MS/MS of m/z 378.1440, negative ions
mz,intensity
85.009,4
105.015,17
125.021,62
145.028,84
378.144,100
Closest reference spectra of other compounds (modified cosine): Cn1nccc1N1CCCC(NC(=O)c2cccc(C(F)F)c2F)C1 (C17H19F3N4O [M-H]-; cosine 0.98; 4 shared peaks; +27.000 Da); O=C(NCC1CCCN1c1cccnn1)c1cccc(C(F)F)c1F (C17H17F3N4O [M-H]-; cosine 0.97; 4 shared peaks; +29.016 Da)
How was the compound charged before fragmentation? [M-H]-
Which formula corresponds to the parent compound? C19H20F3N3O2
Formula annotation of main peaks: 145.028 C7H4F3-, 105.015 C7H2F-
Which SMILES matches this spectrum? O=C(NC1CCOC1c1ccnn1CC1CC1)c1ccc(C(F)F)cc1F
Which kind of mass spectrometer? Bruker timsTOF Pro 2
CE: 20/40/60 eV combined
Collision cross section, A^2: 187.7
